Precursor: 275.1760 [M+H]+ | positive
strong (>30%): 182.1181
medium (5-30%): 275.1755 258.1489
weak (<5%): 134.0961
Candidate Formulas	C16H22N2O2 (+2.2 ppm), C15H27ClO2 (-4.5 ppm), C9H19FN8O (+7.8 ppm); 8 CHNOPSFCl formulas within 10 ppm
Formula	C16H22N2O2
Neutral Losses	H3N (ammonia) to 258.1489
Rdbe	7
Groups	amide; aniline nitrogen; benzene ring
Smiles	CC(CNc1ccccc1)NC(=O)C1CC2CCC1O2
Instrument	Bruker timsTOF Pro 2
Collision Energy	20 eV
Ccs	167.7
